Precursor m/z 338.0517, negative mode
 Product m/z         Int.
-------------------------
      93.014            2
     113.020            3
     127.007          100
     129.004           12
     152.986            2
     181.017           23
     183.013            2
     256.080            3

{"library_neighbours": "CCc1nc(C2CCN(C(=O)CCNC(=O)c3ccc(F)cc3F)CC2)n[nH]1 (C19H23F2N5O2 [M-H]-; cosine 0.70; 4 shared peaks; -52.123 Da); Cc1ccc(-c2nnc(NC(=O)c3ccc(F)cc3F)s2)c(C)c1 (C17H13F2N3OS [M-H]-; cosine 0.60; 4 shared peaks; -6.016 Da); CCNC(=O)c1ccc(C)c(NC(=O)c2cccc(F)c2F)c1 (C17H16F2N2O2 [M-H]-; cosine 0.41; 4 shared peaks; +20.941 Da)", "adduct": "[M-H]-", "candidate_formulas": "C8H12ClF2N9S (-0.9 ppm), C15H12ClF2N3O2 (+1.1 ppm), C8H19Cl2N3O7 (-3.0 ppm), C14H15FN3O2PS (-5.0 ppm), C16H15F2NOS2 (+7.9 ppm); 94 CHNOPSFCl formulas within 10 ppm", "formula": "C15H12ClF2N3O2", "rdbe": "10", "name": "N-(5-chloropyridin-2-yl)-3-[(2,4-difluorophenyl)formamido]propanamide", "smiles": "O=C(CCNC(=O)c1ccc(F)cc1F)Nc1ccc(Cl)cn1", "instrument": "Bruker timsTOF Pro 2", "collision_energy": "40 eV", "ccs": "172.2"}
